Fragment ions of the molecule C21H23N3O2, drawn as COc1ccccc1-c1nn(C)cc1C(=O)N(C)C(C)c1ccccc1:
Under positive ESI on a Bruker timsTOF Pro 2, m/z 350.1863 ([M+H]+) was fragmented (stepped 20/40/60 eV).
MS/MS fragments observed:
77.0384=4 [C6H5+] 79.0542=4 [C6H7+] 103.0543=5 [C8H7+] 105.0701=36 [C8H9+] 146.0608=3 [C9H8NO+] 172.0637=3 [C10H8N2O+] 174.0795=11 [C10H10N2O+] 187.0871=11 [C11H11N2O+] 189.1031=16 [C11H13N2O+] 200.0589=43 [C11H8N2O2+] 215.0823=100 [C12H11N2O2+] 228.1138=4 [C13H14N3O+] 246.1247=35 [C13H16N3O2+] 350.1876=30 [C21H24N3O2+]
Collision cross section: 185.2
